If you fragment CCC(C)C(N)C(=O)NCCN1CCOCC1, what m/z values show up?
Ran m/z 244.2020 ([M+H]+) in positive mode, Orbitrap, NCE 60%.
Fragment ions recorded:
mass,norm. int.,annotation
41.0385,2,C3H5+
44.0494,22,C2H6N+
69.0696,33,C5H9+
70.0649,3,C4H8N+
72.0441,65,C3H6NO+
86.0962,100,C5H12N+
114.0912,29,C6H12NO+
